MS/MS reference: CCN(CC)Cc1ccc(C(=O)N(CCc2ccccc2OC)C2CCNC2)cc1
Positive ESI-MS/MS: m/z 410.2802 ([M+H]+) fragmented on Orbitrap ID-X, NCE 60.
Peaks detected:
(105.033,999)[C7H5O+] (135.080,260)[C9H11O+] (190.123,249)[C12H16NO+] (91.054,207)[C7H7+] (118.065,188)[C8H8N+]
(105.070,132)[C8H9+] (146.096,99)[C10H12N+] (95.049,67)[C6H7O+] (117.070,63)[C9H9+] (85.088,61)[C5H11N+]
(162.091,54)[C10H12NO+] (146.060,51)[C9H8NO+] (129.070,49)[C10H9+] (119.049,48)[C8H7O+] (144.081,44)[C10H10N+]
(172.112,44)[C12H14N+]
